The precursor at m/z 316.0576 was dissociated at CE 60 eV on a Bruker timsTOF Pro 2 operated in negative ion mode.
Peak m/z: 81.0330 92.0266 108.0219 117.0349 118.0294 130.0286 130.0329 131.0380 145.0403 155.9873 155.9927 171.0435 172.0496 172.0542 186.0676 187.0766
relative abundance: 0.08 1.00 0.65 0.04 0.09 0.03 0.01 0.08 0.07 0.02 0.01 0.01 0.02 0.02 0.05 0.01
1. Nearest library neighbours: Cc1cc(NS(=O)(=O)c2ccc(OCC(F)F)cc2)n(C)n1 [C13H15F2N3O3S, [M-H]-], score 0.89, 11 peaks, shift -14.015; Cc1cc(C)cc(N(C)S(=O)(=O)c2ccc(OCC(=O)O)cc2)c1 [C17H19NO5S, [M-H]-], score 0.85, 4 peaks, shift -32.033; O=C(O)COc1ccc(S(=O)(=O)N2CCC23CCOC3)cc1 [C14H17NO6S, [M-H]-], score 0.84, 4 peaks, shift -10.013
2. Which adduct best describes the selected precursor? [M-H]-
3. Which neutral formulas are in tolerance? C12H13F2N3O3S (+1.0 ppm), C8H12F4N5O2P (-5.0 ppm), C12H10F3N3O4 (+8.0 ppm), C8H15ClF2N5O2P (+9.1 ppm); 69 CHNOPSFCl formulas within 10 ppm
4. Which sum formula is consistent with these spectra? C12H13F2N3O3S
5. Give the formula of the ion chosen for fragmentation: C12H12F2N3O3S-
6. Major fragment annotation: 117.0349 C8H5O-
7. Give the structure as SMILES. Cn1nccc1NS(=O)(=O)c1ccc(OCC(F)F)cc1
